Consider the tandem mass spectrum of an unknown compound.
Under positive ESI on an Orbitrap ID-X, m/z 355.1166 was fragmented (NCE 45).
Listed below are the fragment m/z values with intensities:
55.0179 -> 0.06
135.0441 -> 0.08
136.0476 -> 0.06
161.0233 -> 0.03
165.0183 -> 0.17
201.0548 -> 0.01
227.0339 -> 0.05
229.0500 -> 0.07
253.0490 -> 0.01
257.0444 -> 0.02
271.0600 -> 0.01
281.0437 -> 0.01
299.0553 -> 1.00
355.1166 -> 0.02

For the [M+H]+ case the neutral comes to 355.1166 - 1.0073 = 354.1093 Da.
Accurate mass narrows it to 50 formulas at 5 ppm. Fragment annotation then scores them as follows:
C10H16F2N6O6 -1.7 ppm, 88%
C18H20F2O3S -2.3 ppm, 95%
C9H22F3N4O3PS -2.6 ppm, 88%
C20H18O6 -2.9 ppm, 95%
Coverage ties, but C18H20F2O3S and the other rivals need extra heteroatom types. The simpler C20H18O6 is right (-2.9 ppm; RDBE 12).
Explaining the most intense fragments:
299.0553 C16H11O6+, loss of butene (C4H8)
229.0500 C13H9O4+, loss of C7H10O2
227.0339 C13H7O4+, loss of C7H12O2
135.0441 C8H7O2+, loss of C12H12O4
Assign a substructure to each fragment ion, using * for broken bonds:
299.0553 *Cc1c(O)cc(O)c2c(=O)c(-c3ccc(O)cc3O)coc12
What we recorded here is 2,3-Dehydrokievitone, with formula C20H18O6 and SMILES CC(C)=CCc1c(O)cc(O)c2c(=O)c(-c3ccc(O)cc3O)coc12.
Natural-product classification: Shikimates and Phenylpropanoids; Isoflavonoids
Top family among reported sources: Fabaceae
